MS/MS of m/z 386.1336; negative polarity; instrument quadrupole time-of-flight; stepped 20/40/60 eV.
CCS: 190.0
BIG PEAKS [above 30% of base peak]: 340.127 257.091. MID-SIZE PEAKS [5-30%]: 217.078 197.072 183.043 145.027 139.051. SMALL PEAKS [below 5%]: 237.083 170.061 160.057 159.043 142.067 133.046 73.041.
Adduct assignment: [M+HCOO]-
Determine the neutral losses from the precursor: CH2O2 (formic acid from the adduct) to 340.127
What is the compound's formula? C16H18F3N3O2
Q: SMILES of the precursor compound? FC(F)(F)c1ccccc1C1CC1NC(=O)CNC(=O)NC1CC1
Name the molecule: 2-[(cyclopropylcarbamoyl)amino]-N-{2-[2-(trifluoromethyl)phenyl]cyclopropyl}acetamide
